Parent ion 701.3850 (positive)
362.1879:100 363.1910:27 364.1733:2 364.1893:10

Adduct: [2M+Na]+
Formula: C17H29N3O2S
Instrument: Bruker timsTOF Pro 2
Collision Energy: 20 eV
Ccs: 267.1
